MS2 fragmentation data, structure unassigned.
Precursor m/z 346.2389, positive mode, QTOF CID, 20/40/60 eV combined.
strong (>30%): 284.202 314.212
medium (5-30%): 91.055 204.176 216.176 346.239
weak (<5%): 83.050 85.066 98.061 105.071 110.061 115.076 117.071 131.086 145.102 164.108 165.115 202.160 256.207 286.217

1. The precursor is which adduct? [M+H]+
2. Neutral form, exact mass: 345.2304
3. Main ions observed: 314.212 C20H28NO2+, 284.202 C19H26NO+, 216.176 C15H22N+, 204.176 C14H22N+, 91.055 C7H7+
4. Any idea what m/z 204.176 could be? C14H22N+
5. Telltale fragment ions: 91.055 = benzyl/tropylium
6. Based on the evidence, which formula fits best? C21H31NO3
7. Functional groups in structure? amide; methoxy; benzene ring; piperidine
8. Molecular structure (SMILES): COC1(C(=O)N2CCCC(CCCc3ccccc3)C2)CCOCC1
